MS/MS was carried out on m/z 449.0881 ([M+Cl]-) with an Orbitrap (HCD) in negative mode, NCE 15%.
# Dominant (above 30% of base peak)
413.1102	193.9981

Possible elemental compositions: C20H14N8O3 (-0.5 ppm), C17H18ClF3N6O (+1.0 ppm), C10H26ClF2N6O3PS (+1.4 ppm), C17H29ClFO4PS (-2.4 ppm); 110 CHNOPSFCl formulas within 5 ppm. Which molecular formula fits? C17H18ClF3N6O. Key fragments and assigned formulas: 413.1102 C17H17ClF3N6O-, 193.9981 C7H4ClF3N-. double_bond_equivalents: 10. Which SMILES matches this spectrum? CN1CCN(c2ncc(NC(=O)Nc3ccc(Cl)c(C(F)(F)F)c3)cn2)CC1.
